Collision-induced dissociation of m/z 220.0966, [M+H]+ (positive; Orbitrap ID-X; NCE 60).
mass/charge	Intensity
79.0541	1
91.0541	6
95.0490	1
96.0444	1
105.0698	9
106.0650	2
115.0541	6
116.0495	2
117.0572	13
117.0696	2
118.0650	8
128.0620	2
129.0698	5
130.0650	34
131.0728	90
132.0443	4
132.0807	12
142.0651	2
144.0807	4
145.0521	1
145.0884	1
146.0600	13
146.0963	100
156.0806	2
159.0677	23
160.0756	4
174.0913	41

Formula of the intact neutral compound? C12H13NO3
Mass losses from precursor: CH2O2 (formic acid (or H2O + CO)) to 174.0913
Connectivity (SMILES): CN1C(=O)CC(C)(C(=O)O)c2ccccc21
